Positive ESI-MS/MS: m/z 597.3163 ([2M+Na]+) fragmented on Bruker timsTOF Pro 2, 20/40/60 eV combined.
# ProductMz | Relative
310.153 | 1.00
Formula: C16H21N3O2
Rdbe: 8
